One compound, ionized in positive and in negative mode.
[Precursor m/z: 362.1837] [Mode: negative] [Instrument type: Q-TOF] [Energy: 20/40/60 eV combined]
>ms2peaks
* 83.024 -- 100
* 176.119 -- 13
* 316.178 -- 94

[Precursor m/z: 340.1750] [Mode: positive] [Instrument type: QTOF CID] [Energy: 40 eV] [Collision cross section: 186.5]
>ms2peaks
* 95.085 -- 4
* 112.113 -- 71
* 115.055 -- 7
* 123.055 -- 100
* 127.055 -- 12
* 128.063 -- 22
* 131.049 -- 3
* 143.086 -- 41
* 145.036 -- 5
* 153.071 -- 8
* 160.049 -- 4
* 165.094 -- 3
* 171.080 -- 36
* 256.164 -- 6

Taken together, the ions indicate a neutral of 317.1855 from 362.1837 as [M+HCOO]-; 317.1858 from 340.1750 as [M+Na]+.
FORMULA	C16H23N5O2
FRAGMENTS	from the [M+Na]+ precursor, 160.049 C6H7N3NaO+; 123.055 C6H7N2O+; 112.113 C7H14N+; 95.085 C7H11+
SMILES	Cc1nc(C2(NC(=O)c3n[nH]c(C)c3C)CCCCCC2)no1
